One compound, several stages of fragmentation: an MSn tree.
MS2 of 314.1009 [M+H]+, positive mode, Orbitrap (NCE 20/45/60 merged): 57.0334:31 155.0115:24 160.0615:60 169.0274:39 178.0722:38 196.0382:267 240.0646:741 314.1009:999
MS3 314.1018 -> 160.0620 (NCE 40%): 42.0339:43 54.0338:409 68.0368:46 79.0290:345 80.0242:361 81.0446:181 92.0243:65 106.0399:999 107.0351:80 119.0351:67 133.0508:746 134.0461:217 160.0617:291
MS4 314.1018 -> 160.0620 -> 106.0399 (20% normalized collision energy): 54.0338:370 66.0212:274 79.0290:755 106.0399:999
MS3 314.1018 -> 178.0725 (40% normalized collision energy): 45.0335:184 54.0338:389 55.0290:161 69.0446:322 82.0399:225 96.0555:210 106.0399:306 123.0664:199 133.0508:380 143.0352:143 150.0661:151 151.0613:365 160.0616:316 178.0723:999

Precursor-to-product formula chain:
C12H17ClN5O3+ -(C5H11ClO3)-> C7H6N5+ -(C2H2N2)-> C5H4N3+
C12H17ClN5O3+ -(C5H9ClO2)-> C7H8N5O+
FORMULA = C12H16ClN5O3
SMILES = n1cn(CC(O)CO)c2nc(N3CCOCC3)nc-2c1Cl
